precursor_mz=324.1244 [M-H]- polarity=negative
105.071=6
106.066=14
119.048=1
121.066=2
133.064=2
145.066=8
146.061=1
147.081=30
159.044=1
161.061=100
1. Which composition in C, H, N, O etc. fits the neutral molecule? C19H19NO4
2. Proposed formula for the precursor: C19H18NO4-
3. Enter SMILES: Cc1cc2c(cc1C)C(C(=O)Nc1cccc(CC(=O)O)c1)CO2
4. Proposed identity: 2-[3-(5,6-dimethyl-2,3-dihydro-1-benzofuran-3-amido)phenyl]acetic acid
5. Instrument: Bruker timsTOF Pro 2
6. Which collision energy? 60 eV
7. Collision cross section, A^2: 184.0
